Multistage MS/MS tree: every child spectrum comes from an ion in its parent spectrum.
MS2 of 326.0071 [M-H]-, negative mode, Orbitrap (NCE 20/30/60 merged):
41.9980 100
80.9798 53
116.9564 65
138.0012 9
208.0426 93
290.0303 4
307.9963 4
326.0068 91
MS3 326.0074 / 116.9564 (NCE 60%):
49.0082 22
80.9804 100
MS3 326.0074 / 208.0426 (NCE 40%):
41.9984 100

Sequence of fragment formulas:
C14H13ClNO2S2-, minus C10H11NO2S gives C4H2ClS-
C14H13ClNO2S2-, minus C4H3ClS gives C10H10NO2S-
Q: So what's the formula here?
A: C14H14ClNO2S2
Q: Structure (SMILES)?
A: N(CC1(O)CCCc2sccc21)C(=O)c1ccc(Cl)s1
